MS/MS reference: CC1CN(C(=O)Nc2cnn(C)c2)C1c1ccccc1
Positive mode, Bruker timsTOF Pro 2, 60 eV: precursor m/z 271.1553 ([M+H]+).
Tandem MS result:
69.0455 33% <C3H5N2+>; 70.0293 2%; 79.0301 6% <C4H3N2+>; 81.0456 33% <C4H5N2+>; 82.0535 20% <C4H6N2+>; 91.0550 25% <C7H7+>; 96.0564 17% <C4H6N3+>; 97.0404 17% <C4H5N2O+>; 107.0248 9% <C5H3N2O+>; 109.0279 13% <C4H3N3O+>; 124.0511 100% <C5H6N3O+>
CCS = 170.5
